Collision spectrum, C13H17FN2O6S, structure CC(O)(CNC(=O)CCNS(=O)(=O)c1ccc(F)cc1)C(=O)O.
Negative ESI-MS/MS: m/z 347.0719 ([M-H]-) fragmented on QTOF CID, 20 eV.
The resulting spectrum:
347.0723; 100 <C13H16FN2O6S-> | 301.0651; 4 <C12H14FN2O4S-> | 246.0249; 16 | 174.0028; 43 <C6H5FNO2S-> | 172.0612; 62 <C7H10NO4-> | 160.0617; 4 <C6H10NO4-> | 118.0513; 5 <C4H8NO3->
